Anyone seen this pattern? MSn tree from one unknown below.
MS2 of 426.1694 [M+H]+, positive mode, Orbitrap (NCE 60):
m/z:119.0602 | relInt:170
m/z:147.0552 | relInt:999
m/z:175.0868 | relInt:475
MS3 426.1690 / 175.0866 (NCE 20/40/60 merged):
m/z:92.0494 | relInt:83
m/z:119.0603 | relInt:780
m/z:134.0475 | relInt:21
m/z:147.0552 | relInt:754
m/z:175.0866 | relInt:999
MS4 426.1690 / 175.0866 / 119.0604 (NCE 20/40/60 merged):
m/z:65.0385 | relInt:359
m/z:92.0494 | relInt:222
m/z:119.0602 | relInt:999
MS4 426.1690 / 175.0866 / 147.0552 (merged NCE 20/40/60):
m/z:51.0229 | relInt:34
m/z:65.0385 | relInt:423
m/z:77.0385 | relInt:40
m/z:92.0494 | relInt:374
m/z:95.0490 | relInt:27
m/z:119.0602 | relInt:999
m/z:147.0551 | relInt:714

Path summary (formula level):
C22H25ClN5O2+, minus C12H14ClN3O gives C10H11N2O+, minus C3H4O gives C7H7N2+
C22H25ClN5O2+, minus C12H14ClN3O gives C10H11N2O+, minus C2H4 gives C8H7N2O+
formula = C22H24ClN5O2
class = Organoheterocyclic compounds > Benzimidazoles
smiles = O=c1[nH]c2ccccc2n1CCCN1CCC(n2c(=O)[nH]c3cc(Cl)ccc32)CC1
name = domperidone
